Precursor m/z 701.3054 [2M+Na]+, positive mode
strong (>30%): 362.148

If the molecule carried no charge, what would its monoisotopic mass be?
339.1583
Provide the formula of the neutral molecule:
C19H21N3O3
MS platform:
Bruker timsTOF Pro 2
Energy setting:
stepped 20/40/60 eV
Collision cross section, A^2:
247.3
